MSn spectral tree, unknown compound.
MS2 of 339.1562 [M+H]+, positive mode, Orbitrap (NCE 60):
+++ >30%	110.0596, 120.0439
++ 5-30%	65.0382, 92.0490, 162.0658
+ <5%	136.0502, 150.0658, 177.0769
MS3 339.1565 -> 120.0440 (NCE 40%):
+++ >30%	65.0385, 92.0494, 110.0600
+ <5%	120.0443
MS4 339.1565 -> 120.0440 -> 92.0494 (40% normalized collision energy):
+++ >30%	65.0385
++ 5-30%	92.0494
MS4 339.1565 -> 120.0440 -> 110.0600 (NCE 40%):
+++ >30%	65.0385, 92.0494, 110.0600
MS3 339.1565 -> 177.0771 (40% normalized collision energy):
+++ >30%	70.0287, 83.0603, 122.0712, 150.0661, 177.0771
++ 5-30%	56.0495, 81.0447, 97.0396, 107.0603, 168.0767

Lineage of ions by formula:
C17H19N6O2+ -(C10H13N5O)-> C7H6NO+ -(CO)-> C6H6N+
C17H19N6O2+ -(C9H10N2O)-> C8H9N4O+
From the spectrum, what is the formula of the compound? C17H18N6O2
Deduced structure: Cc1noc2ncnc(N3CCN(C(=O)Cc4ccccn4)CC3)c12
